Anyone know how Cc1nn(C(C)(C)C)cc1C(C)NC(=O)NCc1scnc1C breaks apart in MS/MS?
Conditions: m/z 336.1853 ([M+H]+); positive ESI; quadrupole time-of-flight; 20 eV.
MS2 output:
280.123: 1.000 = C12H18N5OS+, 198.070: 0.375 = C8H12N3OS+, 109.076: 0.183 = C6H9N2+, 155.028: 0.098 = C6H7N2OS+, 336.185: 0.091 = C16H26N5OS+, 172.054: 0.040 = C6H10N3OS+, 200.067: 0.021
Collision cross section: 176.3
